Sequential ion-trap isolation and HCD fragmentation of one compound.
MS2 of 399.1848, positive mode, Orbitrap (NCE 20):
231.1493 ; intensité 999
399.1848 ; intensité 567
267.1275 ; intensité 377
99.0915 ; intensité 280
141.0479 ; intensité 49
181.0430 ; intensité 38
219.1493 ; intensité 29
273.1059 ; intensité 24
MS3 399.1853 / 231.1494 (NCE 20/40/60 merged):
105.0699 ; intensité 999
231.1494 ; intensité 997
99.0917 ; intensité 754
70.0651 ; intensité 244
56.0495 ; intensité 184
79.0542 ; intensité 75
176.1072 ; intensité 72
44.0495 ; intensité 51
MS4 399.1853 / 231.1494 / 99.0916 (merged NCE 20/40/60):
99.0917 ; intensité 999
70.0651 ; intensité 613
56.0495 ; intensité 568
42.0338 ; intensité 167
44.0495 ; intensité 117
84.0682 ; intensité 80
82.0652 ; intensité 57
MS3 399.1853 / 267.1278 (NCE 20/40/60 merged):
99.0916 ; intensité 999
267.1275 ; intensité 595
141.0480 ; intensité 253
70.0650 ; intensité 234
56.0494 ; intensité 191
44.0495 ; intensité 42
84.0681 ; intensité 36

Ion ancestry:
C21H27N4O2S+, minus C7H8N2OS gives C14H19N2O+, minus C9H8O gives C5H11N2+
C21H27N4O2S+, minus C9H8O gives C12H19N4OS+
adduct: [M+H]+
formula: C21H26N4O2S
smiles: N1(CC(=O)Nc2nc3c(s2)CCC3)CCN(C(=O)Cc2ccc(C)cc2)CC1
